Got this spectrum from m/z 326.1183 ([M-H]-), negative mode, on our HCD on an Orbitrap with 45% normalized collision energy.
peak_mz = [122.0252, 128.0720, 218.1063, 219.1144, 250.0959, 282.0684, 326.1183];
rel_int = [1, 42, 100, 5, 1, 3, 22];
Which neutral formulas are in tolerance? C14H21N3O4S (+0.9 ppm), C11H22FN3O5S (-2.6 ppm), C12H26NO5PS (-4.1 ppm), C11H19F2N3O6 (+4.2 ppm); 27 CHNOPSFCl formulas within 5 ppm. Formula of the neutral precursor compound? C14H21N3O4S. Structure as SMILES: CN(C)S(=O)(=O)Nc1cccc(OC(=O)N2CCCCC2)c1.
